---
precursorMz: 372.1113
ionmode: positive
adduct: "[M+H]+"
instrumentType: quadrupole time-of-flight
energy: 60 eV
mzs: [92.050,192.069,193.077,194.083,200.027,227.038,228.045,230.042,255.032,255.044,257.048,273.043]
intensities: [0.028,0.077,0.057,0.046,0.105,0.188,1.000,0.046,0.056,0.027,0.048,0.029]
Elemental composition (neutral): C19H18ClN3O3. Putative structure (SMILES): C(O)C1CC(O)CN1C(=O)c1ccc2ncn(-c3ccc(Cl)cc3)c2c1. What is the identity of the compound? (3R,5S)-1-[1-(4-chlorophenyl)-1H-1,3-benzodiazole-6-carbonyl]-5-(hydroxymethyl)pyrrolidin-3-ol.
